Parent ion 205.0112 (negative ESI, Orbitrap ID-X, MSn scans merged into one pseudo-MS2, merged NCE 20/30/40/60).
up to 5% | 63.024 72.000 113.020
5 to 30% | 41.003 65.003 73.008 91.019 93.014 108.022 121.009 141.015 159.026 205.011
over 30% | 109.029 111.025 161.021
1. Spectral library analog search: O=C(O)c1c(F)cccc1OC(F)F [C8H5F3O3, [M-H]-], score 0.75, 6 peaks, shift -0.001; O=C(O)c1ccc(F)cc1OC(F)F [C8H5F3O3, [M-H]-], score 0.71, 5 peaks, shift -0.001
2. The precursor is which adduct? [M-H]-
3. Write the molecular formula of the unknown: C8H5F3O3
4. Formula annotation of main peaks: 161.021 C7H4F3O-; 111.025 C6H4FO-; 93.014 C6H2F-
5. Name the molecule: 4-(difluoromethoxy)-3-fluorobenzoic acid
6. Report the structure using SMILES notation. O=C(O)c1ccc(OC(F)F)c(F)c1
